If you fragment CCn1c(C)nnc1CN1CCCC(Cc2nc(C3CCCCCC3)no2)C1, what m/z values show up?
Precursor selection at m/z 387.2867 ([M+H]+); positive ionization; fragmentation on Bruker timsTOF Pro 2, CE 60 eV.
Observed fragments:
major [30-100%]: 110.097,126.092,180.114
moderate [5-30%]: 96.081,108.082,123.092,138.092,151.124
